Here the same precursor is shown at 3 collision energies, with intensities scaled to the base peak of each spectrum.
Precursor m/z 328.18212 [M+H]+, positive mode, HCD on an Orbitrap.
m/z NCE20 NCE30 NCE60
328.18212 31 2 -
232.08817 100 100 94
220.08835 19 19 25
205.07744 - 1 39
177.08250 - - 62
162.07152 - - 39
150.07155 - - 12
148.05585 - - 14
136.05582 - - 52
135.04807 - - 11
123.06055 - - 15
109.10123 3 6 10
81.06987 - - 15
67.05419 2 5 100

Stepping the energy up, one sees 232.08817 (C12H11FN3O+) lose its lead to 67.05419 (C5H7+).
Which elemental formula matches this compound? C19H22FN3O. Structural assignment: c1cc(-n2ccnc(NCCC3=CCCCC3)c2=O)cc(F)c1C.
